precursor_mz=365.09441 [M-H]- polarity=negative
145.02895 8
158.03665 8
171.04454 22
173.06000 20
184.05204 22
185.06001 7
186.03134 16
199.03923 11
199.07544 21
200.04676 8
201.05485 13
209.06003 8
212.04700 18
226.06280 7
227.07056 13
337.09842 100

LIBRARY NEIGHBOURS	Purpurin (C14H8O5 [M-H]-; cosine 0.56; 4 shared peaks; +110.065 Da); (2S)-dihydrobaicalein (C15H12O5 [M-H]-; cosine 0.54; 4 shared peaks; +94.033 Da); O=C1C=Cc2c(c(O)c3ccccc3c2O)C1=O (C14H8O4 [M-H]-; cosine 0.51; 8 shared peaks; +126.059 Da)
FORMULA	C22H19ClO3
PRECURSOR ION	C22H18ClO3-
NEUTRAL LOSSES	CO (carbon monoxide) to 337.09842
NAME	Atovaquone
SMILES	O=C1C(=O)c2ccccc2C(O)=C1C1CCC(c2ccc(Cl)cc2)CC1
INSTRUMENT	Orbitrap ID-X
COLLISION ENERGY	NCE 60%
